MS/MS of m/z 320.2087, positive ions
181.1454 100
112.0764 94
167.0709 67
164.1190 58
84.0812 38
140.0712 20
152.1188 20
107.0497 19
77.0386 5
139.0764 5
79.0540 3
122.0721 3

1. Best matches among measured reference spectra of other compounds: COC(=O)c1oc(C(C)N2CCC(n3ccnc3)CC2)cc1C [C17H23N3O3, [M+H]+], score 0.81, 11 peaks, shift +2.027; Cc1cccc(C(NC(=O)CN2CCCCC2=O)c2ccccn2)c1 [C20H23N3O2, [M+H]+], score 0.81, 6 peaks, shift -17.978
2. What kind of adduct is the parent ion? [M+H]+
3. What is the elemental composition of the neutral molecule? C16H25N5O2
4. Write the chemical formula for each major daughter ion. 181.1454 C9H17N4+; 164.1190 C9H14N3+; 152.1188 C8H14N3+; 140.0712 C7H10NO2+; 112.0764 C6H10NO+; 84.0812 C5H10N+
5. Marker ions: 84.0812 = tetrahydropyridinium (piperidine type)
6. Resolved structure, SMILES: C(C(=O)NCCc1nnc2n1CCCCC2)N1CCCCC1=O
7. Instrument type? Bruker timsTOF Pro 2
8. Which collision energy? 40 eV
9. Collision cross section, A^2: 171.6
